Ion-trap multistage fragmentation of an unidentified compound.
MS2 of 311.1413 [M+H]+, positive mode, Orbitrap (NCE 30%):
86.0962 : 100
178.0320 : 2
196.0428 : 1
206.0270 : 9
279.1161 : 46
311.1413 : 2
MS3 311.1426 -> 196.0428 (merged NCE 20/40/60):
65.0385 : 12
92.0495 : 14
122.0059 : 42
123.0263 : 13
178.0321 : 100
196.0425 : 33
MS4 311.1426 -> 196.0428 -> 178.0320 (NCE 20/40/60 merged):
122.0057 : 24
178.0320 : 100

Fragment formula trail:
C15H23N2O3S+ -(C6H13NO)-> C9H10NO2S+ -(H2O)-> C9H8NOS+
What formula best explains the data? C15H22N2O3S. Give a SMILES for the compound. C1Cc2sc(NC(=O)CN(CC)CC)c(C(=O)OC)c2C1.
